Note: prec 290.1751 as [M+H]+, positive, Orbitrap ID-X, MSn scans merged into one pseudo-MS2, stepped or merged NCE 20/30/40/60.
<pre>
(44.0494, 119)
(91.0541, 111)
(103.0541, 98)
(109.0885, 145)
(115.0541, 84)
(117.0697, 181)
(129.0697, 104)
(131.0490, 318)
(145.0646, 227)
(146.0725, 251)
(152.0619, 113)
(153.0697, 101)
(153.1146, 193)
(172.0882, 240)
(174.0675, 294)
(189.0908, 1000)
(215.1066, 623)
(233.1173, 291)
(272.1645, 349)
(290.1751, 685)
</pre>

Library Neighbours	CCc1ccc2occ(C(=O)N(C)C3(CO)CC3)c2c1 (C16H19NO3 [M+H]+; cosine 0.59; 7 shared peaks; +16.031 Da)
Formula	C17H23NO3
Neutral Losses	H2O (water) to 272.1645
Class	Amaryllidaceae alkaloids
Smiles	COc1ccc2c3c1OC1CC(O)CCC31CCN(C)C2
Name	Lycoramine
